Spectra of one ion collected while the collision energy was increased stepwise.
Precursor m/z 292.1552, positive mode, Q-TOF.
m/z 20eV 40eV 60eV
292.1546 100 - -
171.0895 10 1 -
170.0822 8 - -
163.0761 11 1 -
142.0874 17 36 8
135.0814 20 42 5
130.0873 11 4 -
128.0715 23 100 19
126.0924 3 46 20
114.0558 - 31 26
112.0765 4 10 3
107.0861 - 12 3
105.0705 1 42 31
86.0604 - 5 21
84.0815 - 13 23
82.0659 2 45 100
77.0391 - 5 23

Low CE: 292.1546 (C16H22NO4+) most intense. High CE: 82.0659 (C5H8N+) most intense.
- Give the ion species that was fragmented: [M+H]+
- Peak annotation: 163.0761 C10H11O2+, 142.0874 C7H12NO2+, 135.0814 C9H11O+, 130.0873 C6H12NO2+, 128.0715 C6H10NO2+, 126.0924 C7H12NO+, 114.0558 C5H8NO2+, 107.0861 C8H11+
- Molecular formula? C16H21NO4
- Which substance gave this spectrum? 1-[2-(2,5-dimethylphenoxy)acetyl]piperidine-4-carboxylic acid
- What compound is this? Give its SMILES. Cc1ccc(C)c(OCC(=O)N2CCC(C(=O)O)CC2)c1
